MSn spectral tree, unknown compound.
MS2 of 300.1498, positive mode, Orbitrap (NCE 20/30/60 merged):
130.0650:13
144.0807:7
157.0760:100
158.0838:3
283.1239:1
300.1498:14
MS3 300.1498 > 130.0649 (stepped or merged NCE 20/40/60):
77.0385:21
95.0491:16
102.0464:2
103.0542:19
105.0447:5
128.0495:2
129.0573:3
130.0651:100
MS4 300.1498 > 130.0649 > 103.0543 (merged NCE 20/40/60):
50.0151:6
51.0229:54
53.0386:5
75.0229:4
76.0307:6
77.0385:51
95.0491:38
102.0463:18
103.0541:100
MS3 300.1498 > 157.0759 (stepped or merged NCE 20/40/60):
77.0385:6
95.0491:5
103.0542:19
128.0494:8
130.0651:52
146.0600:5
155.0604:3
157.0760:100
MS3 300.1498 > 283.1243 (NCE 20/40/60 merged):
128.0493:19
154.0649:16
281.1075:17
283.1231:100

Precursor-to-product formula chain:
C20H18N3+ -(C11H10N2)-> C9H8N+ -(CHN)-> C8H7+
C20H18N3+ -(C10H9N)-> C10H9N2+
C20H18N3+ -(H3N)-> C20H15N2+
- which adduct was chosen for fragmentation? [M+H]+
- Chemical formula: C20H17N3
- Deduced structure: c1ccc2nc(CNCc3ccc4ccccc4n3)ccc2c1
- Name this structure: bis(quinolylmethyl)amine
